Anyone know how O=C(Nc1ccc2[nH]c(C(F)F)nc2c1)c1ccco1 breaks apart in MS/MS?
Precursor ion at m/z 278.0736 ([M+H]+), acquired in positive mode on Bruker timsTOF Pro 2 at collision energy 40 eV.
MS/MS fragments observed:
95.0132 / 100 "C5H3O2+"
165.0463 / 40
210.0489 / 38 "C9H6F2N3O+"
190.0417 / 30
278.0740 / 24 "C13H10F2N3O2+"
182.0530 / 23 "C8H6F2N3+"
183.0600 / 15
258.0680 / 14 "C13H9FN3O2+"
185.0525 / 12
230.0729 / 10 "C12H9FN3O+"
160.0508 / 8 "C8H6N3O+"
228.0772 / 7 "C12H10N3O2+"
145.0403 / 7
135.0556 / 6
260.0632 / 6 "C13H8F2N3O+"
170.0355 / 6
203.0623 / 5
163.0543 / 5
167.0423 / 4 "C8H5F2N2+"
227.0689 / 4 "C12H9N3O2+"
Ion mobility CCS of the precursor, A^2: 162.0
